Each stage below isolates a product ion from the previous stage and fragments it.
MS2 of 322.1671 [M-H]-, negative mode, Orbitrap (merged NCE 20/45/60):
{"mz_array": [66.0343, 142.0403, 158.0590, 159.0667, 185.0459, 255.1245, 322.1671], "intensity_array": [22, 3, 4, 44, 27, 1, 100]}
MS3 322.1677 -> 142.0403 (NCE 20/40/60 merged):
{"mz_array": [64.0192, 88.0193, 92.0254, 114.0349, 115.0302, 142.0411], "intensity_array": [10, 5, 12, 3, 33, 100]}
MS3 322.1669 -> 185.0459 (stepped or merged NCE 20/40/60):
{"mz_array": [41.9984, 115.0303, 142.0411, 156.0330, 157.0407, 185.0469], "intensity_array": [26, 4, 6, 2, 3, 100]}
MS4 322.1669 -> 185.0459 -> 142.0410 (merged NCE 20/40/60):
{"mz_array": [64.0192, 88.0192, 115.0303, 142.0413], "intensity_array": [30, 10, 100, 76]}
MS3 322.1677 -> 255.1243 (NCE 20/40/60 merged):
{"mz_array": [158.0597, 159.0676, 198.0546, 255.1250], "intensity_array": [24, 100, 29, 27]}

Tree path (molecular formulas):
C18H20N5O- -(C10H16N2O)-> C8H4N3-
C18H20N5O- -(C9H15N)-> C9H5N4O- -(CHNO)-> C8H4N3-
C18H20N5O- -(C4H5N)-> C14H15N4O-
- Which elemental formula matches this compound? C18H21N5O
- In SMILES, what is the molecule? CC(C)CC(C(=O)Nc1cccc(-c2ncn[nH]2)c1)n1cccc1
